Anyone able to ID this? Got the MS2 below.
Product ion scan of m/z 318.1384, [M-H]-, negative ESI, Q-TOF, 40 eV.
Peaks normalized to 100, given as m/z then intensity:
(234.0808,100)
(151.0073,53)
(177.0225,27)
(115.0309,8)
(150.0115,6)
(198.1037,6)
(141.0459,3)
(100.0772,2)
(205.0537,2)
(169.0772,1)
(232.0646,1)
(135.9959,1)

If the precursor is [M-H]-, then M = 318.1384 + 1.0073 = 319.1457 Da.
Formula: C17H22ClN3O, +1.7 ppm, RDBE 8 (one of 33 candidates at 10 ppm).
Annotated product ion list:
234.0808 C12H13ClN3-, loss of C5H8O
198.1037 C12H12N3-, loss of C5H9ClO
177.0225 C9H6ClN2-, loss of C8H15NO
151.0073 C7H4ClN2-, loss of C10H17NO
150.0115 C8H5ClN-, loss of C9H16N2O
141.0459 C9H5N2-, loss of C8H16ClNO
115.0309 C7H3N2-, loss of C10H18ClNO
Putative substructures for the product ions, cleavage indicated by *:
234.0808 *N1CCC(Nc2ccc(C#N)c(Cl)c2)CC1
198.1037 *c1cc(NC2CCN(*)CC2)ccc1C#N
151.0073 *Nc1ccc(C#N)c(Cl)c1
115.0309 *Nc1ccc(C#N)c(*)c1
Spectrum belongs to 2-chloro-4-{[1-(3-methylbutanoyl)piperidin-4-yl]amino}benzonitrile (C17H22ClN3O); structure given as CC(C)CC(=O)N1CCC(Nc2ccc(C#N)c(Cl)c2)CC1.
